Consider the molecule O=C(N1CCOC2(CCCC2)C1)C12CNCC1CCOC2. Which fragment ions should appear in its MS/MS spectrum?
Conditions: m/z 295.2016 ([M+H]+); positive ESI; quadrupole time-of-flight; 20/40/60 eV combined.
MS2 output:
68.050 (38) [C4H6N+]
79.055 (57) [C6H7+]
81.070 (37) [C6H9+]
82.065 (117) [C5H8N+]
94.066 (33) [C6H8N+]
97.066 (152) [C6H9O+]
108.081 (35) [C7H10N+]
125.061 (70) [C7H9O2+]
126.092 (251) [C7H12NO+]
142.123 (100) [C8H16NO+]
154.087 (165) [C8H12NO2+]
295.202 (999) [C16H27N2O3+]
